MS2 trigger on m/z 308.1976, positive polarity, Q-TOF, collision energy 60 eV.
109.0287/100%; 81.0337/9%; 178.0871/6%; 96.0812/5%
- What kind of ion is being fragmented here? [M+H]+
- Candidate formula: C16H25N3O3
- Formula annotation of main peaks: 178.0871 C10H12NO2+; 109.0287 C6H5O2+; 81.0337 C5H5O+
- Annotated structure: CCCNC(=O)CN1CCC(NC(=O)c2coc(C)c2)CC1
- Best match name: 5-methyl-N-{1-[(propylcarbamoyl)methyl]piperidin-4-yl}furan-3-carboxamide
